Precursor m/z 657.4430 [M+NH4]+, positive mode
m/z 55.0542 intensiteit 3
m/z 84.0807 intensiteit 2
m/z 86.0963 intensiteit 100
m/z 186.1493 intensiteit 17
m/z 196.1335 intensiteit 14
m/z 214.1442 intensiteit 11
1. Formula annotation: C33H57N3O9
2. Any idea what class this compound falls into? Depsipeptides
3. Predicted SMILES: C(C)(C)C1OC(=O)C(C(C)C)N(C)C(=O)C(C(C)C)OC(=O)C(C(C)C)N(C)C(=O)C(C(C)C)OC(=O)C(C(C)C)N(C)C1=O
4. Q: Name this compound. Enniatin B
5. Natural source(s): Fusarium acuminatum, Gibberella tricincta, Gibberella intricans and 1 more
6. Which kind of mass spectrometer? Orbitrap ID-X
7. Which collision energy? NCE 60%
